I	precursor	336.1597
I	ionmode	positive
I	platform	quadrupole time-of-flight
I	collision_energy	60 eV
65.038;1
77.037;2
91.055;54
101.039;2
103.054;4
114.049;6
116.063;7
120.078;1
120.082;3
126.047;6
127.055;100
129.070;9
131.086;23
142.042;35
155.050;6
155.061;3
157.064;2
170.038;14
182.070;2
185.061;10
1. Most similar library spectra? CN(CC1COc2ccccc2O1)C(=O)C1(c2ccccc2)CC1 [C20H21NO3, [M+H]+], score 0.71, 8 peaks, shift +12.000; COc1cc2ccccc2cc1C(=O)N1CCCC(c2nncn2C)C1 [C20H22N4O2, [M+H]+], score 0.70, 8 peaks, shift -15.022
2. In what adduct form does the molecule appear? [M+H]+
3. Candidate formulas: C21H21NO3 (+0.8 ppm), C13H25N3O5S (+2.8 ppm), C16H21F4NO2 (+4.7 ppm), C14H26FN3OS2 (+6.8 ppm), C19H20F3NO (+8.1 ppm); 44 CHNOPSFCl formulas within 10 ppm
4. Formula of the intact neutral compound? C21H21NO3
5. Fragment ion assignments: 170.038 C11H6O2+, 142.042 C10H6O+, 131.086 C10H11+, 127.055 C10H7+, 91.055 C7H7+
6. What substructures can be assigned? amide; alcohol; methoxy; benzene ring
7. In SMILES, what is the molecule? COc1cc2ccccc2cc1C(=O)N(CCO)Cc1ccccc1
